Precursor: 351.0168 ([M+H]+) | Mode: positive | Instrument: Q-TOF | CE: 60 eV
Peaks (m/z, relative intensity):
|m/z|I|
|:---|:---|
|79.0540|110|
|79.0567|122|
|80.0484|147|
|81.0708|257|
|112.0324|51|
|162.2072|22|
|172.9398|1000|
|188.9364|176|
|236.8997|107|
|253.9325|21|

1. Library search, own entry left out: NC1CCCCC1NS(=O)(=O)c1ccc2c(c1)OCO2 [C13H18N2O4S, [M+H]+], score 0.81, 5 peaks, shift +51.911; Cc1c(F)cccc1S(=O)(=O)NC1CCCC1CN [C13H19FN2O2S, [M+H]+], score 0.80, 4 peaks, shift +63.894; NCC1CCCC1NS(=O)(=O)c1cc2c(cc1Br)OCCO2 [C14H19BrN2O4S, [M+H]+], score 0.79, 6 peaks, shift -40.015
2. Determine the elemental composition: C12H16BrFN2O2S
3. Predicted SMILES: NCC1CCCC1NS(=O)(=O)c1ccc(F)cc1Br
